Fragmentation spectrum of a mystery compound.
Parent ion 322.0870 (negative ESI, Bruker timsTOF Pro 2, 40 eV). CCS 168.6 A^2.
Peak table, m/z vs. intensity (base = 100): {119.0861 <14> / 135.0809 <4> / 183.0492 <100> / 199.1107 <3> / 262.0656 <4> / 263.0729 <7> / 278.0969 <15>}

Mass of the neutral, [M-H]- basis: 322.0870 + 1.0073 = 323.0943 Da
Formula: C14H17N3O4S, +0.9 ppm, RDBE 8 (one of 64 candidates at 10 ppm).
Assign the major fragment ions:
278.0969 C13H16N3O2S-, loss of carbon dioxide (CO2)
262.0656 C12H12N3O2S-, loss of C2H4O2
183.0492 C9H11O2S-, loss of C5H5N3O2
119.0861 C9H11-, loss of C5H5N3O4S
Substructures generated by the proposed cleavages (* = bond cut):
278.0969 *c1c(NS(=O)(=O)c2cccc(C(C)C)c2)cnn1C
183.0492 *S(=O)(=O)c1cccc(C(C)C)c1
119.0861 *c1cccc(C(C)C)c1
Solution: 1-methyl-4-[3-(propan-2-yl)benzenesulfonamido]-1H-pyrazole-5-carboxylic acid (C14H17N3O4S), SMILES O=C(O)c1c(NS(=O)(=O)c2cccc(C(C)C)c2)cnn1C.
